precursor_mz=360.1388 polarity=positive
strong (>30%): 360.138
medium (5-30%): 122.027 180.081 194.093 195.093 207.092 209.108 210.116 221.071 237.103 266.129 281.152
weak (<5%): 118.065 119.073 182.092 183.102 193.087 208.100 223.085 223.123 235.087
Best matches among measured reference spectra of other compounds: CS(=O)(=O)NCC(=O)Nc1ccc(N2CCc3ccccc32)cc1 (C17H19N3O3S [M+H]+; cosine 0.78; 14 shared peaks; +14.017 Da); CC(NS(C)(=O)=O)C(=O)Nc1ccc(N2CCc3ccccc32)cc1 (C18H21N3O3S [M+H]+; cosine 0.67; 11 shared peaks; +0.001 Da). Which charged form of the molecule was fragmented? [M+H]+. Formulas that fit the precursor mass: C11H21N9OS2 (+1.3 ppm), C18H21N3O3S (+3.2 ppm), C15H22F5NOS (-7.5 ppm); 77 CHNOPSFCl formulas within 10 ppm. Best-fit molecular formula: C18H21N3O3S. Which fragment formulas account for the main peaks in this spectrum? 266.129 C16H16N3O+; 237.103 C15H13N2O+; 209.108 C14H13N2+; 195.093 C13H11N2+; 122.027 C3H8NO2S+. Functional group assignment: amide, aniline nitrogen, sulfonamide, benzene ring. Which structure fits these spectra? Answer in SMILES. CN(CC(=O)Nc1ccc(N2CCc3ccccc32)cc1)S(C)(=O)=O. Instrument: Bruker timsTOF Pro 2. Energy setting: stepped 20/40/60 eV. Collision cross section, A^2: 191.4.
